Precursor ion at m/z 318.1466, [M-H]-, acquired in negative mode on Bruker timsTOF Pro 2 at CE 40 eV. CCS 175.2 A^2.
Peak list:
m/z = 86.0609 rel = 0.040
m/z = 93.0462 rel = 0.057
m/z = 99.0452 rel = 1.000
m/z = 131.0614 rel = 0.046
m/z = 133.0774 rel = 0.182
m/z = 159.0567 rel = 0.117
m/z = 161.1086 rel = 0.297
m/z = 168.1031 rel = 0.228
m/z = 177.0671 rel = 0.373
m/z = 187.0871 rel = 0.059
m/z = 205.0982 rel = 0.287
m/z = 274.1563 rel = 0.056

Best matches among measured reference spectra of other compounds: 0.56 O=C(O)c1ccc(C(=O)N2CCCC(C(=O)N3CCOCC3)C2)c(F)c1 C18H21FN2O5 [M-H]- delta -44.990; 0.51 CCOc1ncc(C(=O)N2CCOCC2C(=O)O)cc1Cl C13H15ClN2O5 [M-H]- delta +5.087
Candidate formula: C16H21N3O4
Deduced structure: O=C(O)c1cccc(N2CCCC(C(=O)N3CCOCC3)C2)n1
